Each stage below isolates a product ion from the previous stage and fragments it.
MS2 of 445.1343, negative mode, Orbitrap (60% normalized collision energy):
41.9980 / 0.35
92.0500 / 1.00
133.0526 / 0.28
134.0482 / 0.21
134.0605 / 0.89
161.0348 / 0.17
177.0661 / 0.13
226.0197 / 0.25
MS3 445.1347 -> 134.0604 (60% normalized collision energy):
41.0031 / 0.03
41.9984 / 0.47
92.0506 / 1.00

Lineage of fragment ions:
C24H21N4O3S- -(C16H13N3O2S)-> C8H8NO-
ADDUCT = [M-H]-
FORMULA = C24H22N4O3S
SMILES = CCN1C(=O)c2cccnc2Sc2cc(CNC(=O)c3ccc(NC(C)=O)cc3)ccc21
NAME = 4-ACETAMIDO-N-[(6-ETHYL-5-OXO-5,6-DIHYDROPYRIDO[2,3-B][1,5]BENZOTHIAZEPIN-9-YL)METHYL]BENZAMIDE
